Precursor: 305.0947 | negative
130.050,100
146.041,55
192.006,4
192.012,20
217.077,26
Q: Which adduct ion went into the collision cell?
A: [M-H]-
Q: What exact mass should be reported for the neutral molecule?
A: 306.1016
Q: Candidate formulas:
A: C15H15FN2O4 (+1.3 ppm), C16H16F2N2S (+5.7 ppm), C7H20ClFN6O2S (-6.9 ppm), C15H18ClF3O (+7.0 ppm); 54 CHNOPSFCl formulas within 10 ppm
Q: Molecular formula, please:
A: C15H15FN2O4
Q: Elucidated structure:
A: O=C(O)C1CN(C(=O)Cc2c[nH]c3cc(F)ccc23)CCO1
Q: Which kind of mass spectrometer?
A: Bruker timsTOF Pro 2
Q: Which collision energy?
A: 40 eV
Q: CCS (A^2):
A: 172.8
